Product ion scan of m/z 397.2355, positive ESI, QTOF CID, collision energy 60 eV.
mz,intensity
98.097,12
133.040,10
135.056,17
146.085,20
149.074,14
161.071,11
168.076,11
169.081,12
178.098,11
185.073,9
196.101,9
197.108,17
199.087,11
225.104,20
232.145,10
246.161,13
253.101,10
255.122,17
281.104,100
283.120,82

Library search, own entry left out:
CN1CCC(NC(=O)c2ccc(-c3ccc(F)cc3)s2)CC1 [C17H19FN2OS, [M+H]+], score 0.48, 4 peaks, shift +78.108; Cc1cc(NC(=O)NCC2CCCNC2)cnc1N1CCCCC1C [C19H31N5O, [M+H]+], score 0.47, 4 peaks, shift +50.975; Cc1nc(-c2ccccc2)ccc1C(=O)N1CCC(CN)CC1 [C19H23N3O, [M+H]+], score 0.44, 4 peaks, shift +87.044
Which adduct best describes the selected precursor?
[M+H]+
Deduce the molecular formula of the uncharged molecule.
C21H28N6O2
Annotate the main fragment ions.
283.120 C15H15N4O2+; 281.104 C15H13N4O2+; 225.104 C14H13N2O+; 146.085 C9H10N2+; 135.056 C7H7N2O+
Top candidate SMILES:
CC1CCN(C(=O)c2ccc(N3CCCC(c4cc(C(N)=O)[nH]n4)C3)nc2)CC1
